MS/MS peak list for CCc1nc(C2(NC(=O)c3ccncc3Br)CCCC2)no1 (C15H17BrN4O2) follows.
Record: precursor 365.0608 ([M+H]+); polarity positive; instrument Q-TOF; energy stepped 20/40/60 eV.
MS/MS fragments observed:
strong (>30%): 159.0923 [C10H11N2+] 267.0134 [C11H12BrN2O+] 365.0613 [C15H18BrN4O2+]
medium (5-30%): 78.0349 [C5H4N+] 79.0424 [C5H5N+] 106.0654 156.9529 [C5H4BrN+] 157.9604 [C5H5BrN+] 172.9716 [C5H6BrN2+] 187.0872 [C11H11N2O+] 200.9663 [C6H6BrN2O+] 239.0185 [C10H12BrN2+]
weak (<5%): 131.0612 [C8H7N2+] 170.9685
CCS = 182.9
